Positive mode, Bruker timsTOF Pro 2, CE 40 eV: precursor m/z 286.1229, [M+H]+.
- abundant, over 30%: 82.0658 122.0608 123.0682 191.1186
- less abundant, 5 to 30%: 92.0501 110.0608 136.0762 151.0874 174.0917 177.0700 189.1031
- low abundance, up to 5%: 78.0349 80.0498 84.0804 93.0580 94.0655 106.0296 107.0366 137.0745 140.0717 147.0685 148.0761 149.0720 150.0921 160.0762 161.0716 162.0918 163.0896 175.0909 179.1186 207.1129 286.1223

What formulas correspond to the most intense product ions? 191.1186 C11H15N2O+; 151.0874 C8H11N2O+; 123.0682 C7H9NO+; 122.0608 C7H8NO+; 82.0658 C5H8N+. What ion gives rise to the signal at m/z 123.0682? C7H9NO+. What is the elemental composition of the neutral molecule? C12H19N3O3S. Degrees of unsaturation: 5. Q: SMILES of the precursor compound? CNS(=O)(=O)C1CCN(Cc2cc(OC)ccn2)C1.
